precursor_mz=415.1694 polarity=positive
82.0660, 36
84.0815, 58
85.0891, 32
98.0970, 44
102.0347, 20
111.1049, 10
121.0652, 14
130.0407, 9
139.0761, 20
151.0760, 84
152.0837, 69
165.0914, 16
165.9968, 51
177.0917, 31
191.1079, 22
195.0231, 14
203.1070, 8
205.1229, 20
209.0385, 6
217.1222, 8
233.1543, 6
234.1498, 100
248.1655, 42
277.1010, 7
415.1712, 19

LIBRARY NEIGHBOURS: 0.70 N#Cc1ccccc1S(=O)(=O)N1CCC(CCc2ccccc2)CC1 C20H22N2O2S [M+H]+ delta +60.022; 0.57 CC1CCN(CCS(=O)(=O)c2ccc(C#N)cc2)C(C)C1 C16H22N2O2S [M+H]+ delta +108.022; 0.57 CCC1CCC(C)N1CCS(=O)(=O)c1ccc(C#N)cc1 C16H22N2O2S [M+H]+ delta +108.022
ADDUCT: [M+H]+
CANDIDATE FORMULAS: C22H26N2O4S (+1.9 ppm), C14H28ClF5N4S (-5.3 ppm), C25H20F2N4 (-8.4 ppm); 155 CHNOPSFCl formulas within 10 ppm
FORMULA: C22H26N2O4S
SMILES: COc1cc(CCC2CCN(S(=O)(=O)c3ccc(C#N)cc3)CC2)cc(OC)c1
NAME: 4-({4-[2-(3,5-dimethoxyphenyl)ethyl]piperidin-1-yl}sulfonyl)benzonitrile
INSTRUMENT: Bruker timsTOF Pro 2
COLLISION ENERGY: 40 eV
CCS: 198.7
